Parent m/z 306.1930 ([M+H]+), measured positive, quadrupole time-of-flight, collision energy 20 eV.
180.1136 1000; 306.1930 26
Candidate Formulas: C15H23N5O2 (+1.8 ppm), C12H24FN5O3 (-1.9 ppm), C10H24ClN9 (+4.6 ppm); 10 CHNOPSFCl formulas within 10 ppm
Formula: C15H23N5O2
Smiles: c1(CN2CCC(c3nc(C)no3)CC2)nc(C(C)(C)C)no1
Name: 1-[(3-tert-butyl-1,2,4-oxadiazol-5-yl)methyl]-4-(3-methyl-1,2,4-oxadiazol-5-yl)piperidine
